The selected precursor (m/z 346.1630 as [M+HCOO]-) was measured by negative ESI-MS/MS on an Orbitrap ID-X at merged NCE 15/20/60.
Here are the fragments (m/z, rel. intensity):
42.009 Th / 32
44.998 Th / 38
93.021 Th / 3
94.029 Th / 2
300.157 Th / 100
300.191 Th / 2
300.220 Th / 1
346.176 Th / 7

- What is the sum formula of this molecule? C14H19N7O
- Canonical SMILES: n1nnn(CCC)c1NCc1ccc2c(c1)n(C)c(=O)n2C
